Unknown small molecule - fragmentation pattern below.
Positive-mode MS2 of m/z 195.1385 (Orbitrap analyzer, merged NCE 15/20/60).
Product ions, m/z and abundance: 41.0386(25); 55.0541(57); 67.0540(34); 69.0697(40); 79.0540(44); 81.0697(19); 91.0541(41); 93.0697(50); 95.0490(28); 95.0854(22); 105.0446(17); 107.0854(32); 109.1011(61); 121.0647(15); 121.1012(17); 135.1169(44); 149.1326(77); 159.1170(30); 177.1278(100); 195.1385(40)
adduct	[M+H-H2O]+
neutral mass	212.1412
precursor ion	C12H19O2+
fragments	177.1278 C12H17O+; 149.1326 C11H17+; 109.1011 C8H13+
neutral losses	H2O (water) to 177.1278, CH2O2 (formic acid (or H2O + CO)) to 149.1326
formula	C12H20O3
rdbe	3
class	Organoheterocyclic compounds > Dihydrofurans > Furanones
groups	lactone; alcohol
smiles	CC(C)(O)CCCCCC1C=CC(=O)O1
name	5-(6-Methyl-6-hydroxyheptyl)furan-2(5H)-one
